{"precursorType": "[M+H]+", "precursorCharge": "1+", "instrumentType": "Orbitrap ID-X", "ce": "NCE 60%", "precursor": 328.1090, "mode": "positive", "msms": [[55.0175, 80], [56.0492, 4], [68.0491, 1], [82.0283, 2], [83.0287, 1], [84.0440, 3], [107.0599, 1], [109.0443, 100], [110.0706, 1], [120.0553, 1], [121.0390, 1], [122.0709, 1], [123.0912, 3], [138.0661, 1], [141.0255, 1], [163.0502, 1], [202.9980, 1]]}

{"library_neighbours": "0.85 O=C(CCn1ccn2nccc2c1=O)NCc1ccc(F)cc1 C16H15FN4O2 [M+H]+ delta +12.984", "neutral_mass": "327.1019", "candidate_formulas": "C17H14FN3O3 (-0.6 ppm), C10H14FN9OS (-2.7 ppm), C19H18ClNO2 (-2.7 ppm), C12H23ClNO5P (+4.5 ppm); 32 CHNOPSFCl formulas within 5 ppm", "formula": "C17H14FN3O3", "precursor_ion": "C17H15FN3O3+", "fragments": "109.0443 C7H6F+; 56.0492 C3H6N+; 55.0175 C3H3O+", "rdbe": "12", "smiles": "N1(C(=O)Cc2ccc(F)cc2)CC(c2nc(-c3ccco3)no2)C1"}
